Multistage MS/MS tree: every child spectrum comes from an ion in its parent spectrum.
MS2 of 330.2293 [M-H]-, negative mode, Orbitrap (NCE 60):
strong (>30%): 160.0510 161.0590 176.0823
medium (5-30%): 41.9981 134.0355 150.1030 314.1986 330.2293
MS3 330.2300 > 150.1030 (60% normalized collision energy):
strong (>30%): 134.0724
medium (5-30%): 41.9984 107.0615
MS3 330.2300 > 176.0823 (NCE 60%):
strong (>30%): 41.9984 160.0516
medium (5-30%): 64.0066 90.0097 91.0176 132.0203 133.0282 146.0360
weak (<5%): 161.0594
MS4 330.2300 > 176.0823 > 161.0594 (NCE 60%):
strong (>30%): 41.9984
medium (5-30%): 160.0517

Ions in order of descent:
C18H28N5O- -(C10H16N2O)-> C8H12N3-
C18H28N5O- -(C9H18N2)-> C9H10N3O- -(CH3)-> C8H7N3O-
Formula:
C18H29N5O
Structure, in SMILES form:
CC(C)(C)c1ncc(NC(=O)N2CCCC(N3CCCC3)C2)cn1
